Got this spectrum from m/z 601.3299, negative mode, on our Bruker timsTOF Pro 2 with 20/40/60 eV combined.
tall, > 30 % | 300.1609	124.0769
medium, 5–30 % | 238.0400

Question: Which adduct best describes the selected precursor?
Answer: [2M-H]-
Question: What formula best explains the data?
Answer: C18H23NO3
Question: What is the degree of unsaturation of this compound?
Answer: 8
Question: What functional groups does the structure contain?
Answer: carboxylic acid; amide; benzene ring
Question: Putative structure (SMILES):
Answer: CCC(CNC(=O)C1CC=CCC1)(C(=O)O)c1ccccc1
